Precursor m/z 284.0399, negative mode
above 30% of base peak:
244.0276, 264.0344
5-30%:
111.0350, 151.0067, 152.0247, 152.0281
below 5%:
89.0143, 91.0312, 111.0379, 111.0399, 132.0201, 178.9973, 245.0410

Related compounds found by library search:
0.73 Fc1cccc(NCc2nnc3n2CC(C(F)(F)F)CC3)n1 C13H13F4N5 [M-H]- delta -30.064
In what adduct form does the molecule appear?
[M-H]-
Top-ranked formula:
C12H10ClF2N3O
Putative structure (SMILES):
FC1(F)CC(Nc2nnc(-c3cccc(Cl)c3)o2)C1
Instrument:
Bruker timsTOF Pro 2
CE:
20 eV
CCS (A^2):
162.3
